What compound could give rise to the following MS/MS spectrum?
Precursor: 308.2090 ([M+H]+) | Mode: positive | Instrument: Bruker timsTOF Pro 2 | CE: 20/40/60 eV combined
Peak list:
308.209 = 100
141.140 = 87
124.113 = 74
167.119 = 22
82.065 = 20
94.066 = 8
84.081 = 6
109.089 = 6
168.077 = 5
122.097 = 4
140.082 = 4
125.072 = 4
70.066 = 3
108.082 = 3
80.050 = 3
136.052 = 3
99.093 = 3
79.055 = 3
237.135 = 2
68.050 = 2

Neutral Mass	307.2008
Precursor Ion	C15H26N5O2+
Fragments	167.119 C9H15N2O+; 141.140 C8H17N2+; 124.113 C8H14N+
Diagnostic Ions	70.066 = pyrrolinium (proline/pyrrolidine immonium)
Formula	C15H25N5O2
Rdbe	6
Groups	methoxy, tertiary amine, urea, pyrrolidine, pyrazole
Smiles	COCCn1cc(NC(=O)NC2CN(C3CC3)CC2C)cn1
